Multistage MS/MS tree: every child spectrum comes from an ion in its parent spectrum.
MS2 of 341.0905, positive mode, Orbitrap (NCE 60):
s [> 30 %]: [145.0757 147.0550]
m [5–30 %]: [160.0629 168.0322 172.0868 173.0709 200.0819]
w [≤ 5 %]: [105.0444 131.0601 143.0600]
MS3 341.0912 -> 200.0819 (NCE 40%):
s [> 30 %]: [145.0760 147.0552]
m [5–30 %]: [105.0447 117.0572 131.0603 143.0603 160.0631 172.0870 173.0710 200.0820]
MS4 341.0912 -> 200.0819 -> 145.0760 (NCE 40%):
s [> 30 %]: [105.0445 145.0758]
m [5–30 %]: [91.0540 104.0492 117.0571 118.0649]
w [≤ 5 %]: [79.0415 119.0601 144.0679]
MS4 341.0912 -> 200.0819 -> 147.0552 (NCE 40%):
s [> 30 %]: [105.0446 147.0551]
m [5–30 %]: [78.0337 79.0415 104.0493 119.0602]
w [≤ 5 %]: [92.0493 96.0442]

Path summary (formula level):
C16H14ClN6O+ -(C5H4ClN3)-> C11H10N3O+ -(C2HNO)-> C9H9N2+
C16H14ClN6O+ -(C5H4ClN3)-> C11H10N3O+ -(C3H3N)-> C8H7N2O+
{"adduct": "[M+H]+", "formula": "C16H13ClN6O", "smiles": "O=c1ccc(-c2ccncc2)nn1C1CN(c2ncc(Cl)cn2)C1"}
